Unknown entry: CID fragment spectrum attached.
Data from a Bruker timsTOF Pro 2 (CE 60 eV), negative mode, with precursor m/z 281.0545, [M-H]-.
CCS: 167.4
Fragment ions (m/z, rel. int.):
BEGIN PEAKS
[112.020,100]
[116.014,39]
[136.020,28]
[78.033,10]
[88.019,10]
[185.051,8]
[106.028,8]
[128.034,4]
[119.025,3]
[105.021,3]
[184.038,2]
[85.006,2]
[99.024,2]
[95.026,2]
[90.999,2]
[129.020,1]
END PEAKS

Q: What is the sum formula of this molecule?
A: C13H9F3N2O2
Q: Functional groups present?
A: amide, benzene ring, pyridine, aryl fluoride
Q: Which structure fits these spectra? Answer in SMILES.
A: c1(=O)ccc(F)cn1CC(=O)Nc1ccc(F)cc1F
